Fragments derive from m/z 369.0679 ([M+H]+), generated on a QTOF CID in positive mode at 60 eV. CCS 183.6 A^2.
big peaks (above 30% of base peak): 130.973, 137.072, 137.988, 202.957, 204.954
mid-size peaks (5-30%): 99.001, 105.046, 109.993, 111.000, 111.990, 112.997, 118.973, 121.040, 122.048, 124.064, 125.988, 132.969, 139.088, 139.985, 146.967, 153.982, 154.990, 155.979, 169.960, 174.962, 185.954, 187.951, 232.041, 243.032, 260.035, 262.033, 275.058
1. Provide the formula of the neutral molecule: C16H17ClN2O4S
2. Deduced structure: CCS(=O)(=O)c1ccc(Cl)cc1C(=O)N(C)c1ccc(OC)nc1
